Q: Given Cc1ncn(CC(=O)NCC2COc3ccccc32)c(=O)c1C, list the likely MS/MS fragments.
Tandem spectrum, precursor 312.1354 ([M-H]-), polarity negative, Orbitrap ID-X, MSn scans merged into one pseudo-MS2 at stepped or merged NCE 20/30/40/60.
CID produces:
M/Z,Intensity
137.072,100
82.017,81
312.135,50
123.056,32
41.998,9
83.025,7
180.077,6
107.061,5
55.030,4
148.076,3
93.046,3
